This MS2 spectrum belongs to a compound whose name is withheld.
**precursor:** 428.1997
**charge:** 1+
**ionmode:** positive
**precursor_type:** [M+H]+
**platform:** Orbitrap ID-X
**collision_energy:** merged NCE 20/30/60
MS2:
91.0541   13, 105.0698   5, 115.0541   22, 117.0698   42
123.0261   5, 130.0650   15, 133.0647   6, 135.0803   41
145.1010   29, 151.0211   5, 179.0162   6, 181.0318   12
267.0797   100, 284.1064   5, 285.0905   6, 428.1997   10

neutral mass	427.1930
precursor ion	C23H30N3O3S+
fragments	267.0797 C12H15N2O3S+; 145.1010 C11H13+; 117.0698 C9H9+
diagnostic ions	91.0541 = benzyl/tropylium
formula	C23H29N3O3S
rdbe	11
groups	sulfonamide; urea; benzene ring
smiles	CN(C)S(=O)(=O)c1cccc2c1CCN(C(=O)NCC1(Cc3ccccc3)CC1)C2
